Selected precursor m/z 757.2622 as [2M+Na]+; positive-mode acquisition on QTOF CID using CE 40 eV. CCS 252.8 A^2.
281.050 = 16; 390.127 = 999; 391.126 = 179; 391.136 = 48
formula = C15H16F3N7O
